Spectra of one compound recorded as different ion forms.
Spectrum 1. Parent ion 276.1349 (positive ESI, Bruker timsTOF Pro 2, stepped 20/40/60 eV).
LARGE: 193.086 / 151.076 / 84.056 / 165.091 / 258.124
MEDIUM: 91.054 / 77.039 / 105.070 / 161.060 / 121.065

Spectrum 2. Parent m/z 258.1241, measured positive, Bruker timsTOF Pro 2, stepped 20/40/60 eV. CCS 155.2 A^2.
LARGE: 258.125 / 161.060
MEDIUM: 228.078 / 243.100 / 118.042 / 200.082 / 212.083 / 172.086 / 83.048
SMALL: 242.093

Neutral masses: 275.1276 from 276.1349 as [M+H]+; 275.1274 from 258.1241 as [M+H-H2O]+.
formula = C14H17N3O3
fragments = from the [M+H-H2O]+ precursor, 243.100 C13H13N3O2+, 228.078 C12H10N3O2+, 200.082 C11H10N3O+, 161.060 C10H9O2+, 118.042 C6H4N3+
smiles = COc1cc(CCC(=O)Nc2cc[nH]n2)cc(OC)c1
